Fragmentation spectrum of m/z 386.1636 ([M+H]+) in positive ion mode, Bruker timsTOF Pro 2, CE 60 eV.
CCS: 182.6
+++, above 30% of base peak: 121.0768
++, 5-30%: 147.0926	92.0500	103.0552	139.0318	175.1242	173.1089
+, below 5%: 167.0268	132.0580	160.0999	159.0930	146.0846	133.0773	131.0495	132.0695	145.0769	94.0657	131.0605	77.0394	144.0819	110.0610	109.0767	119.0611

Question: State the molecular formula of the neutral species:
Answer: C21H24ClN3O2
Question: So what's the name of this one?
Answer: 6-chloro-N-[1-(5-methylpyridin-2-yl)piperidin-4-yl]-3,4-dihydro-2H-1-benzopyran-3-carboxamide
Question: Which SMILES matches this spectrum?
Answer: Cc1ccc(N2CCC(NC(=O)C3COc4ccc(Cl)cc4C3)CC2)nc1
